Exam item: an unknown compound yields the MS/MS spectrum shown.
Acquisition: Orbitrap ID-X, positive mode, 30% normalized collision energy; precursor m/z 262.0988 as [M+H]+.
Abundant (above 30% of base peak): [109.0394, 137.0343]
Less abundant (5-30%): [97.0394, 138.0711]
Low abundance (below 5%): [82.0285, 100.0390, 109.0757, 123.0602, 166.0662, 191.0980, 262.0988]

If [M+H]+ is correct, the neutral compound is 262.0988 - 1.0073 = 261.0915 Da.
Elemental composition C13H12FN3O2 (+0.6 ppm, RDBE 9), picked from 9 formulas within 5 ppm.
Subformula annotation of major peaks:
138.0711 C8H9FN+, loss of C5H4N2O2
137.0343 C6H5N2O2+, loss of C7H8FN
109.0394 C5H5N2O+, loss of C8H8FNO
97.0394 C4H5N2O+, loss of C9H8FNO
Annotation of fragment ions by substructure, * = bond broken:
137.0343 *C(=O)Cn1cccnc1=O
109.0394 *Cn1cccnc1=O
97.0394 *n1cccnc1=O
Formula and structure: C13H12FN3O2; Cc1cc(NC(=O)Cn2cccnc2=O)ccc1F
